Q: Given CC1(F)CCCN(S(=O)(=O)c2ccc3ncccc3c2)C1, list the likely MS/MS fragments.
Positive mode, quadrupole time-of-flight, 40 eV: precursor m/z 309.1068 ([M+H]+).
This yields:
82.0658 3 C5H8N+
96.0813 23 C6H10N+
116.0875 17 C6H11FN+
128.0500 3 C9H6N+
129.0577 100 C9H7N+
130.0651 50 C9H8N+
145.0524 5
146.0604 62
194.0274 14 C9H8NO2S+
221.0385 7 C10H9N2O2S+
289.1010 9 C15H17N2O2S+
309.1075 9 C15H18FN2O2S+
CCS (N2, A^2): 171.0
